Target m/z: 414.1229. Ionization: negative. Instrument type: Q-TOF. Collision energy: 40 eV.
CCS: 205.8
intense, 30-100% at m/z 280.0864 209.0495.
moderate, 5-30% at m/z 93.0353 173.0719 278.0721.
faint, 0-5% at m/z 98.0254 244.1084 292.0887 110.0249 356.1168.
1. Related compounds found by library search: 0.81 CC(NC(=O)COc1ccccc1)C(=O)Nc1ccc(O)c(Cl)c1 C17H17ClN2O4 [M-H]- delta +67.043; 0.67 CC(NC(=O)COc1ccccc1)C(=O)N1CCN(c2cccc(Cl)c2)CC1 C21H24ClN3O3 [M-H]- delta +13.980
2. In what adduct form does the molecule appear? [M-H]-
3. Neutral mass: 415.1299
4. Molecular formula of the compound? C21H22ClN3O4
5. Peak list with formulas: 280.0864 C13H15ClN3O2-; 209.0495 C10H10ClN2O-; 93.0353 C6H5O-
6. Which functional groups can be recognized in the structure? amide; lactam; benzene ring; aryl chloride
7. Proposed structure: CC(NC(=O)COc1ccccc1)C(=O)Nc1ccc(N2CCCC2=O)c(Cl)c1
